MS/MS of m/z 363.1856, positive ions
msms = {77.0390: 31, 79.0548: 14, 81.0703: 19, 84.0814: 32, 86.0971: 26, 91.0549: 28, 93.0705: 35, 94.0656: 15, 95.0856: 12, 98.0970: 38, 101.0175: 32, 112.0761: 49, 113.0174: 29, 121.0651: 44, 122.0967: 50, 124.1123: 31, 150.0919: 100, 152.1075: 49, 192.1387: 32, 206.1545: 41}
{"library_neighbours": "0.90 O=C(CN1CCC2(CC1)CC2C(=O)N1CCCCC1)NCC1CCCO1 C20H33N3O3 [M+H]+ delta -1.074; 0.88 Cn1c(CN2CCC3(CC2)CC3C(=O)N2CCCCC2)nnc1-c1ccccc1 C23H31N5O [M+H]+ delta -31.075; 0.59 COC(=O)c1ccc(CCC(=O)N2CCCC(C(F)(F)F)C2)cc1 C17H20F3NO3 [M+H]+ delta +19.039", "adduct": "[M+H]+", "formula": "C18H26N4O2S", "precursor_ion": "C18H27N4O2S+", "fragments": "206.1545 C13H20NO+; 152.1075 C9H14NO+; 150.0919 C9H12NO+; 122.0967 C8H12N+; 121.0651 C8H9O+; 112.0761 C6H10NO+; 98.0970 C6H12N+; 93.0705 C7H9+", "diagnostic_ions": "84.0814 = tetrahydropyridinium (piperidine type)", "smiles": "C1CCCCN1C(=O)C1CC12CCN(CC(=O)Nc1nccs1)CC2", "instrument": "Bruker timsTOF Pro 2", "collision_energy": "60 eV", "ccs": "187.3"}
